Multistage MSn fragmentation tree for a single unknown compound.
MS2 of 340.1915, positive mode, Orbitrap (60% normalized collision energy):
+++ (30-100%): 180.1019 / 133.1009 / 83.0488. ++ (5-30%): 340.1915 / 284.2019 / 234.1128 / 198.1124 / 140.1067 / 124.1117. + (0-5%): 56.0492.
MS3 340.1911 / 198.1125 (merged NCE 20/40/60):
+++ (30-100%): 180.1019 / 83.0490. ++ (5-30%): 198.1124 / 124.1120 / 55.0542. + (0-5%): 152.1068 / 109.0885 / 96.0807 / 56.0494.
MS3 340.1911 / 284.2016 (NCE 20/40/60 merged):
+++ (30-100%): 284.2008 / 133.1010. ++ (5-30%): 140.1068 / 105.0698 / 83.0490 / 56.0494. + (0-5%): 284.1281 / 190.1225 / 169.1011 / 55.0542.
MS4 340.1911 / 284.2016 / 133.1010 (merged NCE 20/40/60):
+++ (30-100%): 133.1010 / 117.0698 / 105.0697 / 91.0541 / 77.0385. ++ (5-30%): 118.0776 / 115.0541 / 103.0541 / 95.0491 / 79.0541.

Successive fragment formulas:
C21H26NO3+, minus C2O2 gives C19H26NO+
{"adduct": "[M+H]+", "formula": "C21H25NO3", "class": "Organoheterocyclic compounds > Quinolines and derivatives > Phenylquinolines", "smiles": "Cc1cc(C)c(-c2c(O)c3c(n(C)c2=O)CC(C)(C)CC3=O)c(C)c1", "name": "4-hydroxy-1,7,7-trimethyl-3-(2,4,6-trimethylphenyl)-6,8-dihydroquinoline-2,5-dione"}
